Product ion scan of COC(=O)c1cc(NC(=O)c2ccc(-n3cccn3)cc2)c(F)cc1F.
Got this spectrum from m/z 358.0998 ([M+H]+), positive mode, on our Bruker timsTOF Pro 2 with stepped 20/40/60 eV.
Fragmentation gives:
89.0388 47
109.0086 26
115.0552 37
116.0499 254
117.0485 88
118.0609 38
124.0194 30
142.0532 85
143.0608 345
145.0761 70
152.0146 86
157.0104 35
171.0559 933
182.0043 63
186.0364 150
250.0770 58
278.0729 144
306.0675 250
326.0743 999
358.1008 797
